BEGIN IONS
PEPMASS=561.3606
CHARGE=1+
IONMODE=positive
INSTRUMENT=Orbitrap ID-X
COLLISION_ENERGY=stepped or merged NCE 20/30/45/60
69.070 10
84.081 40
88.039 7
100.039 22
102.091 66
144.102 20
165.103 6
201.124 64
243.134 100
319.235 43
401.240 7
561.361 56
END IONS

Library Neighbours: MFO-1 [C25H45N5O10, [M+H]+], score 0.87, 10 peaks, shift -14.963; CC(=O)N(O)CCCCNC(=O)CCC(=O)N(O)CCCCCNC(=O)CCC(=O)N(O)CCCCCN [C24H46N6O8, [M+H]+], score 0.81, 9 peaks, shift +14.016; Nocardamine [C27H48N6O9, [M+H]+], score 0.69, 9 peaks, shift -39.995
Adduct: [M+H]+
Candidate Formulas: C25H48N6O8 (-0.1 ppm), C22H48F3N8O3P (-1.0 ppm), C26H52N6O3S2 (-1.6 ppm); 89 CHNOPSFCl formulas within 5 ppm
Formula: C25H48N6O8
Class: Carboxylic acid derivatives
Np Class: Fatty acids / Fatty amides
Smiles: CC(=O)N(O)CCCCCNC(=O)CCC(=O)N(O)CCCCCNC(=O)CCC(=O)N(O)CCCCCN
Name: deferoxamine
Main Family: Streptomycetaceae
